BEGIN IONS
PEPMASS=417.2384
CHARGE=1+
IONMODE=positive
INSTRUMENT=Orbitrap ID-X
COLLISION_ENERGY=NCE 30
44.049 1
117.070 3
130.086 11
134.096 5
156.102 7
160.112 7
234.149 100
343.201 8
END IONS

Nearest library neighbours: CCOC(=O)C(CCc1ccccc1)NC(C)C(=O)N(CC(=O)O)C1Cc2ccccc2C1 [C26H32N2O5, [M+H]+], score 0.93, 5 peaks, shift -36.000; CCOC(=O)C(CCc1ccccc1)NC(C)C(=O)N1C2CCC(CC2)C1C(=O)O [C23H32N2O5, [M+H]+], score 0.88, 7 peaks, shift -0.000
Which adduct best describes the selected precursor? [M+H]+
Which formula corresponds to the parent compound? C23H32N2O5
Key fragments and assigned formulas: 343.201 C20H27N2O3+, 234.149 C14H20NO2+, 160.112 C11H14N+, 156.102 C8H14NO2+, 130.086 C6H12NO2+
What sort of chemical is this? Amino acids, peptides, and analogues
State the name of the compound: Ramipril (Altace)
2D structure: CCOC(=O)C(CCc1ccccc1)NC(C)C(=O)N1C(C(=O)O)CC2CCCC21
